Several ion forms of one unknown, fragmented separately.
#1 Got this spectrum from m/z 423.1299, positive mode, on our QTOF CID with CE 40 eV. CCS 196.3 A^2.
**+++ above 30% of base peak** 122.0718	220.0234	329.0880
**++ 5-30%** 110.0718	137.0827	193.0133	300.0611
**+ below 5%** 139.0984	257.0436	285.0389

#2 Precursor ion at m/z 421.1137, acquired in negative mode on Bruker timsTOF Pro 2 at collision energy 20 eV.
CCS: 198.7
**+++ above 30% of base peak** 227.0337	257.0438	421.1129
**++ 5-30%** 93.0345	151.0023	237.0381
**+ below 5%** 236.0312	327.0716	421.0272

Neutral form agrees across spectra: 422.1226 from 423.1299 as [M+H]+, 422.1210 from 421.1137 as [M-H]-.
Question: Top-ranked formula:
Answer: C22H19FN4O2S
Question: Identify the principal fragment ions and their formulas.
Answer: from the [M+H]+ precursor, 329.0880 C16H14FN4OS+, 300.0611 C15H11FN3OS+, 220.0234 C11H7FNOS+, 137.0827 C6H9N4+, 122.0718 C6H8N3+
Question: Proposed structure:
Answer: c1ccc2sc(C(=O)NCc3nnc4n3CCC4)c(COc3ccccc3)c2c1F
